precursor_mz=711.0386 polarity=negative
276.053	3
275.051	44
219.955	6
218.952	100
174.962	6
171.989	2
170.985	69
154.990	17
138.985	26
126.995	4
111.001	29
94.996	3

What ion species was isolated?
[2M-H]-
Neutral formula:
C14H13ClN2O5S
Key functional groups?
carboxylic acid, sulfonamide, benzene ring, aryl chloride
Candidate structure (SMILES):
Cc1noc(C2CC2)c1NS(=O)(=O)c1ccc(C(=O)O)c(Cl)c1
Which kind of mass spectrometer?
Bruker timsTOF Pro 2
Which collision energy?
60 eV
CCS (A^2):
243.8
